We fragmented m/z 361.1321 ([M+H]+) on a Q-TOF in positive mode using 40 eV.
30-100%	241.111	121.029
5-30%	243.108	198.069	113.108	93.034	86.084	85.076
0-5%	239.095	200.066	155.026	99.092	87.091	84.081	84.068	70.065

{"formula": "C19H21ClN2O3", "groups": "amide; phenol; tertiary amine; benzene ring; piperazine; aryl chloride", "smiles": "O=C(c1ccccc1O)N1CCN(CCOc2ccc(Cl)cc2)CC1", "name": "2-{4-[2-(4-chlorophenoxy)ethyl]piperazine-1-carbonyl}phenol"}
